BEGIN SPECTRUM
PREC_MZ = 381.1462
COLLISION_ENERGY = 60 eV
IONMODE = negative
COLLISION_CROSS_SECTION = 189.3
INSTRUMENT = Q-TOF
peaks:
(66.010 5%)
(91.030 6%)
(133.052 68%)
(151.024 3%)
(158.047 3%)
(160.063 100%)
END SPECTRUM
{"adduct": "[M-H]-", "neutral_mass": "382.1529", "candidate_formulas": "C17H18F4N6 (+1.5 ppm), C12H27ClF3N4O2P (+5.9 ppm), C13H24ClF5N4O (-6.3 ppm), C20H25F2O3P (+6.6 ppm); 110 CHNOPSFCl formulas within 10 ppm", "formula": "C17H18F4N6", "precursor_ion": "C17H17F4N6-", "fragments": "160.063 C7H6N5-; 158.047 C7H4N5-; 133.052 C6H5N4-", "smiles": "Cc1cc(NCC(c2ccc(F)cc2)N(C)C)n2nc(C(F)(F)F)nc2n1"}
